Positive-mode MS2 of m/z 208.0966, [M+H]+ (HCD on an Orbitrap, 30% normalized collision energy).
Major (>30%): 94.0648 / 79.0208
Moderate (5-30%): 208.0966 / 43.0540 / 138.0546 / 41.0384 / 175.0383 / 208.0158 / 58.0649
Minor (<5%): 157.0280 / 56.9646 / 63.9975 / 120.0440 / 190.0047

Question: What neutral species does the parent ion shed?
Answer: C4H8O2 (C4H8O2) to 120.0440
Question: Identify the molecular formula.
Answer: C11H13NO3
Question: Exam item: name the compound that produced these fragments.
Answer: 4-(isobutyrylamino)benzoic acid
Question: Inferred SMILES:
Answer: CC(C)C(=O)Nc1ccc(C(=O)O)cc1
